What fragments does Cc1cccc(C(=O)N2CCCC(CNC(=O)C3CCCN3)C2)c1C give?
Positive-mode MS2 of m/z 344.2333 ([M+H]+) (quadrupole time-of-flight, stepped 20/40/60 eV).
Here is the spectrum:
70.067 3 C4H8N+
77.040 3 C6H5+
79.055 3 C6H7+
103.055 2 C8H7+
105.071 30 C8H9+
133.066 75 C9H9O+
202.123 4 C13H16NO+
247.181 26 C15H23N2O+
344.234 100 C20H30N3O2+
